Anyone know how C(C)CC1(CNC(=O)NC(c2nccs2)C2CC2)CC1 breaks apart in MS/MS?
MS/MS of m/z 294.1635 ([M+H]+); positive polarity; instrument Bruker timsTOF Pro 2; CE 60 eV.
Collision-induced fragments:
m_z <- c(78.0342, 94.0652, 96.0033, 98.0062, 99.0136, 104.0499, 105.0576, 111.0263, 123.0140, 136.0219, 138.0378)
i <- c(26, 30, 28, 221, 95, 25, 75, 28, 999, 559, 443)
ann <- c("C5H4N+", "C6H8N+", "C5H4S+", "C4H4NS+", "C4H5NS+", "C7H6N+", "C7H7N+", NA, "C6H5NS+", "C7H6NS+", "C7H8NS+")
Collision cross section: 172.5
